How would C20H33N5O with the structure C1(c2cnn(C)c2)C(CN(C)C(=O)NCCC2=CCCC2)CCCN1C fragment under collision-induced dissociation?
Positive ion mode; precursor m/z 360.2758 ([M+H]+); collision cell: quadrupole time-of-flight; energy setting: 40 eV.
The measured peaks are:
peak	m/z (Th)	Int. %
1	192.150	68
2	180.151	23
3	161.108	18
4	149.108	20
5	135.092	100
6	110.097	21
7	108.082	7
8	96.081	6
9	95.061	55
